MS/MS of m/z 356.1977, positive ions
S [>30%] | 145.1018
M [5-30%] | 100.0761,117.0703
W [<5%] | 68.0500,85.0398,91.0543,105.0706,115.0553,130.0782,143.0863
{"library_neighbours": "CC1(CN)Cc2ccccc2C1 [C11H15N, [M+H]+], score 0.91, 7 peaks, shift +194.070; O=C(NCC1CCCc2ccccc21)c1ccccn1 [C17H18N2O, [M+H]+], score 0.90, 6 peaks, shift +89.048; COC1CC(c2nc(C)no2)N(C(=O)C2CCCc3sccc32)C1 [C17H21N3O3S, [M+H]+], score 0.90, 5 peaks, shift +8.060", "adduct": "[M+H]+", "neutral_mass": "355.1896", "candidate_formulas": "C17H32ClF2NS (-2.2 ppm), C20H25N3O3 (+2.3 ppm), C10H23F6N7 (-4.2 ppm); 43 CHNOPSFCl formulas within 10 ppm", "formula": "C20H25N3O3", "fragments": "145.1018 C11H13+; 117.0703 C9H9+; 100.0761 C5H10NO+", "groups": "amide; methoxy; benzene ring; pyrrolidine", "smiles": "COC1CC(c2nnc(C)o2)N(C(=O)C2(C)CCCc3ccccc32)C1", "instrument": "Bruker timsTOF Pro 2", "collision_energy": "40 eV", "ccs": "182.8"}
